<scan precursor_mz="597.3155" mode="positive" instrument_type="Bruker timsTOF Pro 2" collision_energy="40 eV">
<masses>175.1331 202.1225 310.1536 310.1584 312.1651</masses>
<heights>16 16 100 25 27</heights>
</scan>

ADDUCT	[2M+Na]+
FORMULA	C16H21N3O2
SMILES	O=C(CN(CC1CCC1)c1ccccc1)N1CCNC1=O
